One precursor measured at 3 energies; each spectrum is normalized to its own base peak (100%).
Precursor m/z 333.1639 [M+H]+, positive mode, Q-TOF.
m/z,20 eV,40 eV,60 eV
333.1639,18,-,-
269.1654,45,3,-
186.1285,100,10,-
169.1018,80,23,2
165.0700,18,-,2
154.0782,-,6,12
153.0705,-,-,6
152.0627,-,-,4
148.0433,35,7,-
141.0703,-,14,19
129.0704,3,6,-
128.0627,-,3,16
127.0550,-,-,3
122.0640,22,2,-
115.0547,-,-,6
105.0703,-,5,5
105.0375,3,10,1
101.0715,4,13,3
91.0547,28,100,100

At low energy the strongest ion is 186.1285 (C13H16N+), but at high energy 91.0547 (C7H7+) outgrows it.
- Top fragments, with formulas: 269.1654 C17H21N2O+; 186.1285 C13H16N+; 169.1018 C13H13+; 165.0700 C13H9+; 154.0782 C12H10+; 148.0433 C5H10NO2S+; 141.0703 C11H9+; 128.0627 C10H8+
- Formula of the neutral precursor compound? C18H24N2O2S
- In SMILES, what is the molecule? CC(CS(C)=O)NC(=O)N1C2C=C(c3ccccc3)CC1CC2
- Any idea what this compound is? N-(1-methanesulfinylpropan-2-yl)-3-phenyl-8-azabicyclo[3.2.1]oct-2-ene-8-carboxamide
